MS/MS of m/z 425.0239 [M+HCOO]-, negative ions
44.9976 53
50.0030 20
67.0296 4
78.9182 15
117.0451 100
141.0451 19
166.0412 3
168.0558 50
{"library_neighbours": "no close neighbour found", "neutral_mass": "380.0273", "formula": "C18H13BrN4O", "fragments": "168.0558 C10H6N3-, 141.0451 C9H5N2-, 78.9182 Br-, 67.0296 C3H3N2-, 50.0030 C3N-", "diagnostic_ions": "78.9182 = bromide", "smiles": "Cc1cc(NC(=O)c2cn(-c3ccc(C#N)cc3)cn2)ccc1Br", "instrument": "Orbitrap ID-X", "collision_energy": "NCE 60%"}
